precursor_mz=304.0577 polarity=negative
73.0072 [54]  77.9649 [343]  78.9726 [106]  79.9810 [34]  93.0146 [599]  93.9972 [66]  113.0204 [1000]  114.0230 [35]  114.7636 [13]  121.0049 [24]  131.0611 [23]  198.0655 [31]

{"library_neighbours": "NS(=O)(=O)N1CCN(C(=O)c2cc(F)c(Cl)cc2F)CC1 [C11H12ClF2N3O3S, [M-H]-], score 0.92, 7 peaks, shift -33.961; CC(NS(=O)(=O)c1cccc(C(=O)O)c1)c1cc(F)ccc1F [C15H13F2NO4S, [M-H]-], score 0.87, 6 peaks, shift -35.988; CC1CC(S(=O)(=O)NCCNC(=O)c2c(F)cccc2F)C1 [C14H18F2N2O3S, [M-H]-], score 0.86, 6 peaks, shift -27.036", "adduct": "[M-H]-", "candidate_formulas": "C13H17ClFNO2S (-0.9 ppm), C11H13F2N3O3S (+1.3 ppm), C7H12F4N5O2P (-4.9 ppm), C9H13ClFN7S (+7.9 ppm); 59 CHNOPSFCl formulas within 10 ppm", "formula": "C11H13F2N3O3S", "groups": "amide; sulfonamide; benzene ring; piperazine; aryl fluoride", "smiles": "NS(=O)(=O)N1CCN(C(=O)c2ccc(F)c(F)c2)CC1", "name": "4-(3,4-difluorobenzoyl)piperazine-1-sulfonamide", "instrument": "Bruker timsTOF Pro 2", "collision_energy": "60 eV", "ccs": "170.9"}
